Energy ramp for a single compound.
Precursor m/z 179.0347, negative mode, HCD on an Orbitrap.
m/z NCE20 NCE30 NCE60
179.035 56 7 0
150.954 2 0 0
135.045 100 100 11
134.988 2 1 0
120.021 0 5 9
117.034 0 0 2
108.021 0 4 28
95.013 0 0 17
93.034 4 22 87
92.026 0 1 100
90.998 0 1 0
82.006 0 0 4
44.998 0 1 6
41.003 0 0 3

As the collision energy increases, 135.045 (C8H7O2-) gives way to 92.026 (C6H4O-) as the dominant ion.
Question: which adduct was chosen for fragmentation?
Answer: [M-H]-
Question: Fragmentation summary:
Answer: 135.045 C8H7O2-; 108.021 C6H4O2-; 93.034 C6H5O-; 92.026 C6H4O-
Question: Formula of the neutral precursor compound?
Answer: C9H8O4
Question: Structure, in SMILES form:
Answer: CC(=O)c1ccc(O)c(C(=O)O)c1
Question: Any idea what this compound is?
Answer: 5-Acetylsalicylic acid
